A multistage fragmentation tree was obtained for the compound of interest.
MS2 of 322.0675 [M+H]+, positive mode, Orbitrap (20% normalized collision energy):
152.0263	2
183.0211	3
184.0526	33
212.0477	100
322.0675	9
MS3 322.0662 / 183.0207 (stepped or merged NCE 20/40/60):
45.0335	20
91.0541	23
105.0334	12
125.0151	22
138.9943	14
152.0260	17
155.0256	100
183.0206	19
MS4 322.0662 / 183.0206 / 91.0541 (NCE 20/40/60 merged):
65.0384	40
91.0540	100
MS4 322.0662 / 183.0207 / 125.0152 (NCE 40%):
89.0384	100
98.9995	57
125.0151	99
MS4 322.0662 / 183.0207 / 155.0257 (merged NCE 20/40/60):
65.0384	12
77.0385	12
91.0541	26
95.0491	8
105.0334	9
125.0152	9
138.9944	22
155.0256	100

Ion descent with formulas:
C16H17ClNO2S+, minus C7H9NS gives C9H8ClO2+, minus C2HClO2 gives C7H7+
C16H17ClNO2S+, minus C7H9NS gives C9H8ClO2+, minus C2H2O2 gives C7H6Cl+
C16H17ClNO2S+, minus C7H9NS gives C9H8ClO2+, minus CO gives C8H8ClO+
Question: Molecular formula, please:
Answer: C16H16ClNO2S
Question: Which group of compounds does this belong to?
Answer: Amino acids, peptides, and analogues
Question: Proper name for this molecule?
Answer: clopidogrel
Question: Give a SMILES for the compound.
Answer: c1ccc(C(C(=O)OC)N2CCc3sccc3C2)c(Cl)c1
